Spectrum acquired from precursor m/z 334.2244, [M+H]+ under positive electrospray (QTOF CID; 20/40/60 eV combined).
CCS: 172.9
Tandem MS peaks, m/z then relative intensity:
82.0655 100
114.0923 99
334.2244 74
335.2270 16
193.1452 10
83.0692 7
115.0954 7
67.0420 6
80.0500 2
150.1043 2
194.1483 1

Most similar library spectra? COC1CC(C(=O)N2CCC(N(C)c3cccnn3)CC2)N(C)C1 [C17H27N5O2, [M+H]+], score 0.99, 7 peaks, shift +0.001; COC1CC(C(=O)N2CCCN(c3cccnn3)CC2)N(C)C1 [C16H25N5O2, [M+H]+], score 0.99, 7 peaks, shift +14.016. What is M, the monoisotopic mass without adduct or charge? 333.2165. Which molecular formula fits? C17H27N5O2. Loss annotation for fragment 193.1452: C7H11NO2. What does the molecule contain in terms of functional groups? amide; methoxy; tertiary amine; pyrrolidine. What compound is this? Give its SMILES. COC1CC(C(=O)N2CCCN(c3ccc(C)nn3)CC2)N(C)C1.
